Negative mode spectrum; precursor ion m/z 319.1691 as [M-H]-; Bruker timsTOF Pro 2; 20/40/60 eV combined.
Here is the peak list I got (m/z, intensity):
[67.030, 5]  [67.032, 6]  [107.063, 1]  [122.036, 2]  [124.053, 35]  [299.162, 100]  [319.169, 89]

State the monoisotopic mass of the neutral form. 320.1761. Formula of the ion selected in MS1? C15H20FN6O-. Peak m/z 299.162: C15H19N6O-. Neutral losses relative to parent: FH (hydrogen fluoride) to 299.162. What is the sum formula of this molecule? C15H21FN6O. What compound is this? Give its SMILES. n1ccn(C)c1CN1CC(F)CC1CN(C)C(=O)c1cc[nH]n1.
